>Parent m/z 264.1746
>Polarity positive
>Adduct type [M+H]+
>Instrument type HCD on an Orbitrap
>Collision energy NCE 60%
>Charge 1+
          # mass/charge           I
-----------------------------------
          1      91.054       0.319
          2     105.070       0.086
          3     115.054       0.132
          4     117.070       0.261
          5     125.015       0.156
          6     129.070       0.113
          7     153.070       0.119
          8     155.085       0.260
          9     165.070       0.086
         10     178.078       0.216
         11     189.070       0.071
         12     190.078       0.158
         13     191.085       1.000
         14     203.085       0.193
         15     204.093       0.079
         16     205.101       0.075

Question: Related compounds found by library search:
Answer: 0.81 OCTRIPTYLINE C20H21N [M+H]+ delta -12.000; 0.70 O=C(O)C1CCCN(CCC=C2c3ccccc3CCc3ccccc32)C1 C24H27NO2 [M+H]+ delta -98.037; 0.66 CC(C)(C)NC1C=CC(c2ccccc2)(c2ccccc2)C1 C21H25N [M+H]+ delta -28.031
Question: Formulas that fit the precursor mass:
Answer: C19H21N (-0.3 ppm), C9H19F2N7 (+1.2 ppm), C11H25N3O2S (+2.2 ppm), C16H22FNO (-4.6 ppm)
Question: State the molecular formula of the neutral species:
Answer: C19H21N
Question: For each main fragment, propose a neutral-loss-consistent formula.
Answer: 191.085 C15H11+, 117.070 C9H9+, 91.054 C7H7+
Question: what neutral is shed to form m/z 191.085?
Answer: C4H11N
Question: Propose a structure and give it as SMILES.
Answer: CNCCCC1c2ccccc2C=Cc2ccccc21
Question: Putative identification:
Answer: protriptyline
